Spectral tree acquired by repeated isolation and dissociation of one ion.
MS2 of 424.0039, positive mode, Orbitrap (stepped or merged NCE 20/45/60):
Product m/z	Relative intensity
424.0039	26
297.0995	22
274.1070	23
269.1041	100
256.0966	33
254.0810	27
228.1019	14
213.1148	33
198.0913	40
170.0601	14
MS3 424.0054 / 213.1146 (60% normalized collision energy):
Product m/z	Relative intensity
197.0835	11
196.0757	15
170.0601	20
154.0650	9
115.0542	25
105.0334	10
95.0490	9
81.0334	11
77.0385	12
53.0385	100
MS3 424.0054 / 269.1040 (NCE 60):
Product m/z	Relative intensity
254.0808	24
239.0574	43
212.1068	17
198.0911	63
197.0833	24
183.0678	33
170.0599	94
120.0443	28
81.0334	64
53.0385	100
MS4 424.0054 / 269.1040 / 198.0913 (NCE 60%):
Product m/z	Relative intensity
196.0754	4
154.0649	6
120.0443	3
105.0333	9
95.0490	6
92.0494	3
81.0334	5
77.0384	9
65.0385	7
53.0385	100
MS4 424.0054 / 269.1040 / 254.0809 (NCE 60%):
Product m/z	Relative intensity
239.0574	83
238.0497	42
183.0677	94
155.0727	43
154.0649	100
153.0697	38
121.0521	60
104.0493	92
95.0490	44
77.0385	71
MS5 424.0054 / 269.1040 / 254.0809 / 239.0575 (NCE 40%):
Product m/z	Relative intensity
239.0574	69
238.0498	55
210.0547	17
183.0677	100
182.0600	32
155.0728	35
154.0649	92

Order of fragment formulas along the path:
C17H15INO4+, minus CIO gives C16H15NO3+, minus CH3 gives C15H12NO3+, minus CH3 gives C14H9NO3+
Question: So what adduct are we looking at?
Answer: [M+H]+
Question: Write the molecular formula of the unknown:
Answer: C17H14INO4
Question: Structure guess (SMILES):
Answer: CC(C)c1cc2oc(=O)c(I)c(O)c2c(=O)n1-c1ccccc1
